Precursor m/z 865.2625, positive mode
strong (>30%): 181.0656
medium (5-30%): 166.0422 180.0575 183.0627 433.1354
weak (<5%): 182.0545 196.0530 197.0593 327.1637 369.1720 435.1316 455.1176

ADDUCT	[2M+H]+
FORMULA	C22H25ClN2O3S
PRECURSOR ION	C44H51Cl2N4O6S2+
FRAGMENTS	180.0575 C10H11ClN+; 166.0422 C9H9ClN+
SMILES	c12ccc(S(=O)(=O)N3CC(C)(C)c4c(Cl)cccc43)cc1CCN(C(C)=O)CC2
INSTRUMENT	Bruker timsTOF Pro 2
COLLISION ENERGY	60 eV
CCS	282.1
